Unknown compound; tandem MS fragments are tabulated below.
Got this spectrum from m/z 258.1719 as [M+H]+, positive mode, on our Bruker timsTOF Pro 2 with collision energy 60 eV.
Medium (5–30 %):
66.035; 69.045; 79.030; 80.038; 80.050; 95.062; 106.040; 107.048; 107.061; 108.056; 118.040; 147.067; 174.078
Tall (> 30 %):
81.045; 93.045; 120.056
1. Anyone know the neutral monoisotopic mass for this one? 257.1640
2. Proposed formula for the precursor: C14H20N5+
3. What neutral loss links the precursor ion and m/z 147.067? C7H13N
4. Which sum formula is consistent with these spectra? C14H19N5
5. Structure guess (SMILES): c1cnn(-c2cncc(N3CCCCCCC3)n2)c1
